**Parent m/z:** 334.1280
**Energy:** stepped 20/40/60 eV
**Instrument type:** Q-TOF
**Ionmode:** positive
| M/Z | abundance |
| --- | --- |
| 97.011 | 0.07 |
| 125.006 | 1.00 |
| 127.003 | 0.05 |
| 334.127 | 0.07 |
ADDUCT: [M+H]+
CANDIDATE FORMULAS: C13H15F4N5O (-1.6 ppm), C10H22ClF2N5OS (+1.7 ppm), C18H20FNO2S (+2.5 ppm), C11H20F4N3O2P (-6.6 ppm); 60 CHNOPSFCl formulas within 10 ppm
FORMULA: C18H20FNO2S
FRAGMENTS: 125.006 C6H5OS+, 97.011 C5H5S+
NAME: N-{[4-(3-fluorophenyl)oxan-4-yl]methyl}-3-methylthiophene-2-carboxamide
SMILES: Cc1ccsc1C(=O)NCC1(c2cccc(F)c2)CCOCC1
